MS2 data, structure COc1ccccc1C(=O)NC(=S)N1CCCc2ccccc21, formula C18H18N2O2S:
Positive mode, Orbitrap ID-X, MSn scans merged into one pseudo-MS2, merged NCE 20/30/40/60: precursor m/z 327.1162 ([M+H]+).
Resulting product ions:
{"peaks": {"51.0229": 0.20, "77.0384": [0.37, "C6H5+"], "92.0255": [0.30, "C6H4O+"], "95.0490": [0.23, "C6H7O+"], "106.0650": [0.29, "C7H8N+"], "115.0541": [0.11, "C9H7+"], "121.0105": 0.17, "134.0962": [0.44, "C9H12N+"], "135.0438": [1.00, "C8H7O2+"], "143.0728": 0.26, "148.0214": [0.39, "C8H6NS+"], "176.0528": [0.77, "C10H10NS+"]}}
